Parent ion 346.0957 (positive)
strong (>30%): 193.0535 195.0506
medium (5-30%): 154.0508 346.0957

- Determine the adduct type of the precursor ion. [M+H]+
- Formulas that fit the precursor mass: C17H16ClN3O3 (+1.2 ppm), C13H17FN3O5P (-1.6 ppm), C9H21FN5O2PS2 (+7.5 ppm), C13H12ClN9O (+9.0 ppm); 84 CHNOPSFCl formulas within 10 ppm
- Give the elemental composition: C17H16ClN3O3
- Assigned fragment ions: 193.0535 C10H10ClN2+, 154.0508 C7H8NO3+
- Any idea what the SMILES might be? CC(OC(=O)c1ccn(C)c(=O)c1)c1nc2cc(Cl)ccc2n1C
- Record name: 1-(5-chloro-1-methyl-1H-1,3-benzodiazol-2-yl)ethyl 1-methyl-2-oxo-1,2-dihydropyridine-4-carboxylate
- Instrument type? Bruker timsTOF Pro 2
- Which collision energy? 20 eV
- CCS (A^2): 186.3
